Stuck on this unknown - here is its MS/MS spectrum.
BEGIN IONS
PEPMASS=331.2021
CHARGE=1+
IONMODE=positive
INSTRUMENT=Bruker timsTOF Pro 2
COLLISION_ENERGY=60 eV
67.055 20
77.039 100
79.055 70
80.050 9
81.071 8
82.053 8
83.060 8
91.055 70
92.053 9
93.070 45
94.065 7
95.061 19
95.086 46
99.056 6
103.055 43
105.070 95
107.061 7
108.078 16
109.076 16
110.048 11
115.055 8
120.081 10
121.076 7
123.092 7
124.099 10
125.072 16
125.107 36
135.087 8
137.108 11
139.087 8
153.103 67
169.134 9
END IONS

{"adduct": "[M+H]+", "formula": "C19H26N2O3", "smiles": "COCC1(c2noc(COc3cc(C)cc(C)c3)n2)CCCCC1"}
